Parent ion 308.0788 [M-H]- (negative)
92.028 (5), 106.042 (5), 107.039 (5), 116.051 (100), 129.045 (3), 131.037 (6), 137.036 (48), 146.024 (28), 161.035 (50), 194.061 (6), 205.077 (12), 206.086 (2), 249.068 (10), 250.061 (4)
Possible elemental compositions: C15H11N5O3 (-0.4 ppm), C8H19F3N3O2PS (-8.7 ppm), C12H21Cl2N3S (+8.9 ppm); 49 CHNOPSFCl formulas within 10 ppm. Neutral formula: C15H11N5O3. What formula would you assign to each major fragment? 137.036 C6H5N2O2-; 107.039 C6H5NO-. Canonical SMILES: O=C(Nc1cccc([N+](=O)[O-])c1)c1cn(-c2ccccc2)nn1. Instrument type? Bruker timsTOF Pro 2. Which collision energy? 40 eV. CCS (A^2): 175.0.
